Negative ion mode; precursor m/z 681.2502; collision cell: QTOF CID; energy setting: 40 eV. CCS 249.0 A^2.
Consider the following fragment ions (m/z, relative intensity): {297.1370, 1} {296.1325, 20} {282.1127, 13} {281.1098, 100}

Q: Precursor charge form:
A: [2M-H]-
Q: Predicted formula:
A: C16H23NO5S
Q: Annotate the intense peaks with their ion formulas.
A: 296.1325 C15H22NO3S-
Q: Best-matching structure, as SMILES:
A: O=S(=O)(NCC1CCCC1C)c1cc(CC(=O)O)ccc1OC
